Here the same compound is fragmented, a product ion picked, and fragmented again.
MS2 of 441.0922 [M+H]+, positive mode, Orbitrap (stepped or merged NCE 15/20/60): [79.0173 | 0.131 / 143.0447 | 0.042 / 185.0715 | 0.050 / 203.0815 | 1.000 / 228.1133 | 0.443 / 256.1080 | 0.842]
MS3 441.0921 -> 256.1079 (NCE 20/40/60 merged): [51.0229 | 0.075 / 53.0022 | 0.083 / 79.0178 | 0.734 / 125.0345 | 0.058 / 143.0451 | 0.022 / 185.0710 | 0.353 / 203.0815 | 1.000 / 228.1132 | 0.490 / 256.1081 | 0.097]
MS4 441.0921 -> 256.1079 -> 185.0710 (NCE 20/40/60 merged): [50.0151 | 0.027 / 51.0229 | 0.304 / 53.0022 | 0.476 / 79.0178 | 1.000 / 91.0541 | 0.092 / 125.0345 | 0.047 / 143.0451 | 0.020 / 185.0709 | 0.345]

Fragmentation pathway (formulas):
C21H22BrN4O2+ -(C7H8BrN)-> C14H14N3O2+ -(C3H5NO)-> C11H9N2O+
Formula:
C21H21BrN4O2
Putative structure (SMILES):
c1c(C(=O)N(C)CC(=O)Nc2ccc(Br)cc2C)n[nH]c1Cc1ccccc1
